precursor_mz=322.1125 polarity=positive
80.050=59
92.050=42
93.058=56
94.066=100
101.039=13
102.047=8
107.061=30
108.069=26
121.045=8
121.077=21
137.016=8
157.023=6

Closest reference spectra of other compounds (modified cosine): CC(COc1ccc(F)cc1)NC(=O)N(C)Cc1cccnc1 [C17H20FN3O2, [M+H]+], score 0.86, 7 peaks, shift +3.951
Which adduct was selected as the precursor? [M+H]+
Exact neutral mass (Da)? 321.1044
Candidate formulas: C16H17ClFN3O (+2.5 ppm), C11H22F3NO2S2 (+2.5 ppm), C7H21Cl2N7O3 (-9.6 ppm); 51 CHNOPSFCl formulas within 10 ppm
Which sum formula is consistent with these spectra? C16H17ClFN3O
Structure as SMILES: n1cccc(CN(C)C(=O)NCCc2c(F)cccc2Cl)c1
Which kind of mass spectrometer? Bruker timsTOF Pro 2
CE: 60 eV
Collision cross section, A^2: 169.3
